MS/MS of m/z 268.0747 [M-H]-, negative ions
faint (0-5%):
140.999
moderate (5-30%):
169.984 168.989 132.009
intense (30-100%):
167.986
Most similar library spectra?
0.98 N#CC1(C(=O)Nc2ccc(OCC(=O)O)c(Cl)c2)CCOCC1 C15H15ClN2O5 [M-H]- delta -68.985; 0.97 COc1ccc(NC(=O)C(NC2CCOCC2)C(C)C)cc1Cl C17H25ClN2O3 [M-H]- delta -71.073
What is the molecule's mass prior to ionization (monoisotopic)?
269.0819
MolecularFormula:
C13H16ClNO3
Name:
methyl 2-[2-(2-chlorophenyl)acetamido]-2-methylpropanoate
Give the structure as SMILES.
COC(=O)C(C)(C)NC(=O)Cc1ccccc1Cl
Instrument:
Bruker timsTOF Pro 2
Which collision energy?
40 eV
CCS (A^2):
167.5
